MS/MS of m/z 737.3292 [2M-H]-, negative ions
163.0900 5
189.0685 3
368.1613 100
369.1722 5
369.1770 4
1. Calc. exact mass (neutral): 369.1689
2. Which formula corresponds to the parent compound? C20H23N3O4
3. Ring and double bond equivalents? 11
4. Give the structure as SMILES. N(C(=O)C1CCN(C(=O)c2ccoc2)CC1)c1cc(C(=O)NC)ccc1C
5. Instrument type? Bruker timsTOF Pro 2
6. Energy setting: stepped 20/40/60 eV
